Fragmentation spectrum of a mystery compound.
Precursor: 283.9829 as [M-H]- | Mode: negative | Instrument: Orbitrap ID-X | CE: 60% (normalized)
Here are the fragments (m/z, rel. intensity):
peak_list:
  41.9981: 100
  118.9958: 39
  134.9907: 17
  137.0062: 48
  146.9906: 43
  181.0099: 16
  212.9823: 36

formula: C11H5F2NO4S
smiles: O=C1NC(=O)C(=Cc2ccc3c(c2)OC(F)(F)O3)S1
